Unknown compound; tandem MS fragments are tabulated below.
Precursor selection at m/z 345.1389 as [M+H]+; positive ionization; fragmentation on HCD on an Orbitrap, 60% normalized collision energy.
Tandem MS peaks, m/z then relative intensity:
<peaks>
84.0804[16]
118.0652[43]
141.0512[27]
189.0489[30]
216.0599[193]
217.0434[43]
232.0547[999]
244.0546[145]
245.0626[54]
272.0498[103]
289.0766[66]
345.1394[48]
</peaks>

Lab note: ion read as [M+H]+, so M = 345.1389 - 1.0073 = 344.1316 Da.
Note: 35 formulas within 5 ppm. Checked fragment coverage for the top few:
C11H19F3N4O5 +2.5 ppm, 91%
C17H20N4O2S +2.7 ppm, 97%
C16H22ClFN2O3 +3.9 ppm, 97%
Fragment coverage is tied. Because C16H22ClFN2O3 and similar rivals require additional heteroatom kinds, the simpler C17H20N4O2S is chosen (+2.7 ppm; RDBE 10).
Top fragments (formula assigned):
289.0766 C13H13N4O2S+, loss of C4H8
272.0498 C13H10N3O2S+, loss of C4H11N
244.0546 C12H10N3OS+, loss of C5H11NO
232.0547 C11H10N3OS+, loss of C6H11NO
216.0599 C11H10N3S+, loss of C6H11NO2
Here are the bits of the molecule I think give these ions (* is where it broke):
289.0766 *NC(=O)Cn1cnc2c(sc3nc(C)cc(C)c32)c1=O
272.0498 *C(=O)Cn1cnc2c(sc3nc(C)cc(C)c32)c1=O
244.0546 *Cn1cnc2c(sc3nc(C)cc(C)c32)c1=O
232.0547 *n1cnc2c(sc3nc(C)cc(C)c32)c1=O
The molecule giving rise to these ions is CCC(C)NC(=O)Cn1cnc2c(sc3nc(C)cc(C)c32)c1=O (C17H20N4O2S).
